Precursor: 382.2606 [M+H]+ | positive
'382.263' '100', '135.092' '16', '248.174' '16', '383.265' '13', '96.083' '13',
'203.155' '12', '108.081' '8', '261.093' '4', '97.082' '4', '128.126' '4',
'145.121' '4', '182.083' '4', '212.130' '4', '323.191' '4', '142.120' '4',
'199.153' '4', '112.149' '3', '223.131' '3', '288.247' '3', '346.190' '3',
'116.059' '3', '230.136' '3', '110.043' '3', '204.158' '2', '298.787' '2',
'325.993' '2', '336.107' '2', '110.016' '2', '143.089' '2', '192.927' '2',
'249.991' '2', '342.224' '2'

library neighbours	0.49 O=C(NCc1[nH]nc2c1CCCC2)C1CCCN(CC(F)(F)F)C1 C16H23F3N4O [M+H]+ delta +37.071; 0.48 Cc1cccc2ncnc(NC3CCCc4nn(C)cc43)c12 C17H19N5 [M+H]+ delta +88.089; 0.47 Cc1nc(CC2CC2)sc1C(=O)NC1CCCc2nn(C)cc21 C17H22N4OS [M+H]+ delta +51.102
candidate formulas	C22H31N5O (+1.2 ppm), C21H35NO5 (+4.7 ppm), C19H37F2NO2S (+5.3 ppm), C16H36ClN5O3 (+7.0 ppm), C22H36FNOS (+8.3 ppm); 23 CHNOPSFCl formulas within 10 ppm
formula	C22H31N5O
precursor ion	C22H32N5O+
fragments	248.174 C14H22N3O+, 203.155 C13H19N2+, 135.092 C8H11N2+
groups	amide; pyridine; imidazole
smiles	CN(C)c1ccc(CNC(=O)C2CCn3c(cnc3C3CCCCC3)C2)cn1
instrument	Bruker timsTOF Pro 2
collision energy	stepped 20/40/60 eV
ccs	278.5
